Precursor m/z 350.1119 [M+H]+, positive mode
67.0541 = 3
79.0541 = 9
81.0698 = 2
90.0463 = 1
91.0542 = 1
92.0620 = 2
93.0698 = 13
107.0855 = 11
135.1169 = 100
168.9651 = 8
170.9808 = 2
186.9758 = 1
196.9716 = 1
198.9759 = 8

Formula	C18H24BrNO
Groups	methoxy, secondary amine, benzene ring, aryl bromide
Name	ABMA
Smiles	COc1ccc(Br)cc1CNC12CC3CC(CC(C3)C1)C2
Instrument	Orbitrap ID-X
Collision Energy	NCE 60%
